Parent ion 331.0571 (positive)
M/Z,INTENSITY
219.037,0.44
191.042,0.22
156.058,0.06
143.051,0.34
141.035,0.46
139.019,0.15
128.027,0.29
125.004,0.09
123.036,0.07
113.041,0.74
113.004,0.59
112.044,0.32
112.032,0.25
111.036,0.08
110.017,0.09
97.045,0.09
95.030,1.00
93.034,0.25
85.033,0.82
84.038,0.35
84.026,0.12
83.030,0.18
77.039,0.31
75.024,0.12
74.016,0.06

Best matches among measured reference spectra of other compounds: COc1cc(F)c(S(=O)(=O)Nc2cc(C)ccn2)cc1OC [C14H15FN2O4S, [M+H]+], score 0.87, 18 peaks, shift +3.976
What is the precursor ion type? [M+H]+
Formula: C13H12F2N2O4S
Groups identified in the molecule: methoxy, sulfonamide, benzene ring, pyridine, aryl fluoride
Please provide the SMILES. COc1cc(F)c(S(=O)(=O)Nc2ccc(F)cn2)cc1OC
Can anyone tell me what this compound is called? 2-fluoro-N-(5-fluoropyridin-2-yl)-4,5-dimethoxybenzene-1-sulfonamide
MS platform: Bruker timsTOF Pro 2
Which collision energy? 60 eV
CCS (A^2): 170.2
